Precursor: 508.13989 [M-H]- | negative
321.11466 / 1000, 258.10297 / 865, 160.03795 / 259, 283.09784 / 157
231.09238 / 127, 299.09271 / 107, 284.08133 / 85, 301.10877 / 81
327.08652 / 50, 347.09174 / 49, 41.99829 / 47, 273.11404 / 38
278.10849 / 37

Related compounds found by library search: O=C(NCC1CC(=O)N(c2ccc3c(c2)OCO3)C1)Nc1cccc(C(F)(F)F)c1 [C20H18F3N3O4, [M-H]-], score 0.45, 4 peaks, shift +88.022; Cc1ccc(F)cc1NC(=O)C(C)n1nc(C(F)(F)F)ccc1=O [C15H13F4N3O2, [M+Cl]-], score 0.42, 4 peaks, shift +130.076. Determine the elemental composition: C26H19F4N5O2. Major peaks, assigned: 283.09784 C18H11N4-, 273.11404 C17H13N4-, 258.10297 C17H12N3-, 231.09238 C16H11N2-, 160.03795 C7H5F3N-, 41.99829 CNO-. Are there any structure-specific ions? 41.99829 = cyanate. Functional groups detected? lactam, urea, benzene ring, imidazole, trifluoromethyl, aryl fluoride. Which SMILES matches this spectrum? Cc1cnc(-c2ccc(-c3ccc(NC(=O)Nc4cccc(C(F)(F)F)c4)cc3F)c3c2C(=O)NC3)[nH]1. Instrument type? Orbitrap ID-X. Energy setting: NCE 60.
